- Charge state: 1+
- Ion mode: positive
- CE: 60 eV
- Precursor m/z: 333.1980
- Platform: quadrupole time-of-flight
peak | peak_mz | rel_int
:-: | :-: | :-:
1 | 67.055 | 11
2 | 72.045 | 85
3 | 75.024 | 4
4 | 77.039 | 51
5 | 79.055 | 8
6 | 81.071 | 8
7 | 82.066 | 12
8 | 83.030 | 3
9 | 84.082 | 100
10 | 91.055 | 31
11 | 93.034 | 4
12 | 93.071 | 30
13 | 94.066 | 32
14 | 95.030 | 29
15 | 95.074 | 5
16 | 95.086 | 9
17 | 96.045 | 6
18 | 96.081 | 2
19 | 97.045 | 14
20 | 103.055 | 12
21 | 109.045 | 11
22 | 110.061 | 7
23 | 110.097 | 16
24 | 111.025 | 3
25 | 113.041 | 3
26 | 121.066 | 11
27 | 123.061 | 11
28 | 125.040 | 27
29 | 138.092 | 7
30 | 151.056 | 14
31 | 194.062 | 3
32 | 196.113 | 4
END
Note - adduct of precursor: [M+H]+. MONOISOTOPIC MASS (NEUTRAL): 332.1900. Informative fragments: 109.045 = fluorobenzyl, 84.082 = tetrahydropyridinium (piperidine type). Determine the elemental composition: C19H25FN2O2. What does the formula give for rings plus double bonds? 8. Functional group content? amide, primary amine, benzene ring, piperidine, aryl fluoride. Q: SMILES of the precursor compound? NC1C2CCC(C2)C1C(=O)N1CCC(Oc2ccc(F)cc2)CC1.
